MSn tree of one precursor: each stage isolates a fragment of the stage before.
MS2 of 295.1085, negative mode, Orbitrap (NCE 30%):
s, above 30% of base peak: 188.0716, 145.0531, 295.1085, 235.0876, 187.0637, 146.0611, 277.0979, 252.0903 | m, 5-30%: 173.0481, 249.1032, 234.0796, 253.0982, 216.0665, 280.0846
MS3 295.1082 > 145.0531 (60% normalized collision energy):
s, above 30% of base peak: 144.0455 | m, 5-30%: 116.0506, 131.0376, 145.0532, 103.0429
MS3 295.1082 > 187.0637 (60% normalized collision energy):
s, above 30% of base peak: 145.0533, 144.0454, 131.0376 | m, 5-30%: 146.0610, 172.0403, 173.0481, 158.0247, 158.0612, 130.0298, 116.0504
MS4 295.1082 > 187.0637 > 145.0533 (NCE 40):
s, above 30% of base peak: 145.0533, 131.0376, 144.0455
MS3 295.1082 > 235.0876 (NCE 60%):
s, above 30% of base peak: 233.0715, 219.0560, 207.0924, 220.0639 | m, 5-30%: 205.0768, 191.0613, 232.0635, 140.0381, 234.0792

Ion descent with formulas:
C17H15N2O3- -(C8H8NO2)-> C9H7NO-
C17H15N2O3- -(C6H6NO)-> C11H9NO2- -(C2H2O)-> C9H7NO-
C17H15N2O3- -(C2H4O2)-> C15H11N2O-
- What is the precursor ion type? [M-H]-
- Formula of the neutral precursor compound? C17H16N2O3
- Molecule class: Benzenoids > Phenols > 1-hydroxy-4-unsubstituted benzenoids
- SMILES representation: Cc1noc(C)c1-c1cc(O)cc(C(O)c2cccnc2)c1
- Compound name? OXFBD04
